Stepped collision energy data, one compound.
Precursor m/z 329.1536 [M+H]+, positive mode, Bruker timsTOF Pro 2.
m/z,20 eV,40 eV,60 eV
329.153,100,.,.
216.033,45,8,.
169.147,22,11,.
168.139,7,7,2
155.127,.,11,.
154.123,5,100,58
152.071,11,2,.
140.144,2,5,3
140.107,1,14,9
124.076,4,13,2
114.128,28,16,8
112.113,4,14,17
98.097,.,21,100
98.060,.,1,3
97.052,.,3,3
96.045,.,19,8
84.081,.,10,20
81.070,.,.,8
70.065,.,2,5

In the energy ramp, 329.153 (C15H25N2O4S+) starts as the base peak and 98.097 (C6H12N+) ends as it.
MS2 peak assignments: 216.033 C8H10NO4S+, 169.147 C10H19NO+, 154.123 C9H16NO+, 140.107 C8H14NO+, 124.076 C7H10NO+, 114.128 C7H16N+, 112.113 C7H14N+, 98.097 C6H12N+
Molecular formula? C15H24N2O4S
Any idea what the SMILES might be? Cc1cc(CS(=O)(=O)C(C)C(=O)N2CC(C)CC(C)C2)no1
